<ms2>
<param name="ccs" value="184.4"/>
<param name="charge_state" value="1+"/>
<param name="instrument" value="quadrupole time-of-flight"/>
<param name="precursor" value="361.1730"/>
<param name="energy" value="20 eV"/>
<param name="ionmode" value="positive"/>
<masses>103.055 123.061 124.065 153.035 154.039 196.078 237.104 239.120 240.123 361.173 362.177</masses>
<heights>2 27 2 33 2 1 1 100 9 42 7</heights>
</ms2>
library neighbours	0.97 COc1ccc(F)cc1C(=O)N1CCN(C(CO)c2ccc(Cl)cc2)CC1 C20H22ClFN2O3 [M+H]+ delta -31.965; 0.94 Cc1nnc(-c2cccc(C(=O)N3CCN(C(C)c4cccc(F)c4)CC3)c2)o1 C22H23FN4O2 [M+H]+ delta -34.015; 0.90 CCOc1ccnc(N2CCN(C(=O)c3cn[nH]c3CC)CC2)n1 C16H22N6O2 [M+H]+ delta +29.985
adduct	[M+H]+
formula	C20H22F2N2O2
smiles	c1c(F)cccc1C(C)N1CCN(C(=O)c2cc(F)ccc2OC)CC1
